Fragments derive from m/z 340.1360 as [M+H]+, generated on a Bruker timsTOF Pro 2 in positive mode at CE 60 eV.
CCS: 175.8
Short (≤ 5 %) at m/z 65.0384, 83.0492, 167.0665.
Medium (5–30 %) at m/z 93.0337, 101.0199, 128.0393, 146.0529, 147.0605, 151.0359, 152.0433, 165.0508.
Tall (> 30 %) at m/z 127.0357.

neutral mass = 339.1282
formula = C17H19F2NO4
groups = amide, alcohol, benzene ring, aryl fluoride
smiles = O=C(C1=CC(O)C(O)C(O)C1)N1CC(Cc2ccc(F)c(F)c2)C1
